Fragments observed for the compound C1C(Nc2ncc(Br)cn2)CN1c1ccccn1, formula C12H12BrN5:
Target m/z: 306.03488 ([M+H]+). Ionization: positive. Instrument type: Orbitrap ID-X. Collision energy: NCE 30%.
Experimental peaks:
strong (>30%): 133.07577 [C8H9N2+]
medium (5-30%): 95.06016 [C5H7N2+] 107.06014 [C6H7N2+] 211.98160 [C7H7BrN3+] 306.03464 [C12H13BrN5+]
weak (<5%): 121.07583 [C7H9N2+] 226.10858 [C12H12N5+] 289.00812 [C12H10BrN4+]
